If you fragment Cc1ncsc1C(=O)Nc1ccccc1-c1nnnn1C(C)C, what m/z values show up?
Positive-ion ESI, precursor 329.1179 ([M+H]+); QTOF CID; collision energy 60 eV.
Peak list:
70.996 [216], 98.007 [581], 100.022 [34], 102.034 [20], 105.046 [34], 117.045 [94], 126.002 [1000], 132.056 [20], 145.040 [157]
